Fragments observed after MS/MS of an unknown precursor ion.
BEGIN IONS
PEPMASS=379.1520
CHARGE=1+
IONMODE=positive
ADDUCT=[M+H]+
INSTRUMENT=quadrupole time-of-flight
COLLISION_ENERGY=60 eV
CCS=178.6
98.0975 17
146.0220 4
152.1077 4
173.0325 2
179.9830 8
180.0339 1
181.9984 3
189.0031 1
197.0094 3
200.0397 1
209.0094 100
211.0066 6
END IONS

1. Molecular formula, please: C16H22ClF3N4O
2. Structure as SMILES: CNCC1CCCN(C(=O)CCNc2ncc(C(F)(F)F)cc2Cl)C1
3. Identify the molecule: 3-{[3-chloro-5-(trifluoromethyl)pyridin-2-yl]amino}-1-{3-[(methylamino)methyl]piperidin-1-yl}propan-1-one
